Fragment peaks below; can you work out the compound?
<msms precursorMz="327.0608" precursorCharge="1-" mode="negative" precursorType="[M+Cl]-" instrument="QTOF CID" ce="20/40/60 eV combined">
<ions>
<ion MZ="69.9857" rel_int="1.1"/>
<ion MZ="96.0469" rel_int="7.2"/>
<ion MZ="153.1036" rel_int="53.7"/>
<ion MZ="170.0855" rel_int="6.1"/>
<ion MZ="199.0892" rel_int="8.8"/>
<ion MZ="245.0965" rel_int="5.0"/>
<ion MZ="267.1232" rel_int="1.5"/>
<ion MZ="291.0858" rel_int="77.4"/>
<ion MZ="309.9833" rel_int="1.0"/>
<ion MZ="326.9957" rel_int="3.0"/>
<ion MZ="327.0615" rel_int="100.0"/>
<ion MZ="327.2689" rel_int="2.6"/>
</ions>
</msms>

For [M+Cl]- the neutral molecule weighs 327.0608 - 34.9694 = 292.0914.
Formula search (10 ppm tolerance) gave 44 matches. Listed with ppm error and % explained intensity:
C11H20N2O3S2 -0.5 ppm, 98%
C12H13FN6S +2.6 ppm, 98%
C9H11F3N6O2 +6.3 ppm, 98%
C9H17N4O5P -7.7 ppm, 98%
Both C11H20N2O3S2 and C12H13FN6S annotate the same product ions, yet the formula is C11H20N2O3S2 (-0.5 ppm, RDBE 3).
Top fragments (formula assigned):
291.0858 C11H19N2O3S2-, loss of hydrogen chloride (ClH)
245.0965 C10H17N2O3S-, loss of CH3ClS
153.1036 C8H13N2O-, loss of C3H7ClO2S2
96.0469 C5H6NO-, loss of C6H14ClNO2S2
Formula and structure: C11H20N2O3S2; CCS(=O)(=O)N1CCCC(C(=O)NC2CSC2)C1
